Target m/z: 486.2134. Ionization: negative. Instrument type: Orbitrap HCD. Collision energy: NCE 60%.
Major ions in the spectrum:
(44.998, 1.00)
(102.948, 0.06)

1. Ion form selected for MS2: [M+HCOO]-
2. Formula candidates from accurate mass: C25H31NO6 (+0.1 ppm), C17H33ClFN5O5 (-0.5 ppm), C22H32FNO7 (-2.5 ppm), C19H32F4N3O2P (-3.7 ppm); 48 CHNOPSFCl formulas within 5 ppm
3. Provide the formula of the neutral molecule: C25H31NO6
4. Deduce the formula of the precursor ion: C26H32NO8-
5. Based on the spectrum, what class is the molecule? Steroids and steroid derivatives / Pregnane steroids
6. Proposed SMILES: CC(=O)OCC(=O)C12N=C(C)OC1CC1C3CCC4=CC(=O)C=CC4(C)C3C(O)CC12C
7. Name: Deflazacort
